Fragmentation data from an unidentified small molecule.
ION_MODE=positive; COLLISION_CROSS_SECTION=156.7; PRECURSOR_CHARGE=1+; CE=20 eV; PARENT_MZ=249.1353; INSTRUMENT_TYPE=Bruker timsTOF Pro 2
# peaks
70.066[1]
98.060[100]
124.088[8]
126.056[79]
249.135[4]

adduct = [M+H]+
formula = C12H16N4O2
smiles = O=C1CCCN1CC(=O)N1CCCc2n[nH]cc21
